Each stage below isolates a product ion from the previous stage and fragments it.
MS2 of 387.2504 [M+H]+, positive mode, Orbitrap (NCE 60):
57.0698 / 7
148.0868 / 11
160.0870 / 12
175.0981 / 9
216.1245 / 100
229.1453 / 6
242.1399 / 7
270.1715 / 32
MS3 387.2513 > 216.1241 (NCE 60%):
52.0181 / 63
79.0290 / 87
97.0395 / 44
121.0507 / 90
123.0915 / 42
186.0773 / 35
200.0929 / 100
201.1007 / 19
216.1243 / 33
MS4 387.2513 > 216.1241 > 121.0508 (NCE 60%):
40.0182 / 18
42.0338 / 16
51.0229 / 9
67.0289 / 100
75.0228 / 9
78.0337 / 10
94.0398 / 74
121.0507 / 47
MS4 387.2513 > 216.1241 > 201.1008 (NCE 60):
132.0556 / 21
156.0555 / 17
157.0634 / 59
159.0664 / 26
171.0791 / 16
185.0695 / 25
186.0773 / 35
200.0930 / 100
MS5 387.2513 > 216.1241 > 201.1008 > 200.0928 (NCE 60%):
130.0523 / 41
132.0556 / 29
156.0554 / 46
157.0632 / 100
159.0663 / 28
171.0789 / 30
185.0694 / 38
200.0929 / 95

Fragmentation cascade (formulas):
C20H31N6O2+ -(C9H17NO2)-> C11H14N5+ -(CH3)-> C10H11N5+ -(H)-> C10H10N5+
Question: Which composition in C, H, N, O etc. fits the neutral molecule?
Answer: C20H30N6O2
Question: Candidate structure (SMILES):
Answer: CC(C)(C)OC(=O)NC1CCN(c2nccnc2-n2nc(C)c(C)c2C)CC1
